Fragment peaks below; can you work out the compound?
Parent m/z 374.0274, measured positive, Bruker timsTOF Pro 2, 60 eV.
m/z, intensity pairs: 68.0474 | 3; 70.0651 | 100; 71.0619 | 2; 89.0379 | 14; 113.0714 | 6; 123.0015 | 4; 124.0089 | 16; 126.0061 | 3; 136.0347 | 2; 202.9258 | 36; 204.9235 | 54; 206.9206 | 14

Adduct [M+H]+ -> M = 374.0274 - 1.0073 = 373.0201 Da
Allowing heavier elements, C14H17BrClN3O2 fits at +2.3 ppm (RDBE 7).
Fragment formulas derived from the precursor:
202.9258 C7H5BrCl+, loss of C7H13N3O2
124.0089 C7H5Cl+, loss of C7H13BrN3O2
123.0015 C7H4Cl+, loss of C7H14BrN3O2
113.0714 C5H9N2O+, loss of C9H9BrClNO
89.0379 C7H5+, loss of C7H13BrClN3O2
70.0651 C4H8N+, loss of C10H10BrClN2O2; pyrrolinium (proline/pyrrolidine immonium)
These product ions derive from CN(Cc1cc(Br)ccc1Cl)C(=O)C1CCCN1C(N)=O, molecular formula C14H17BrClN3O2.
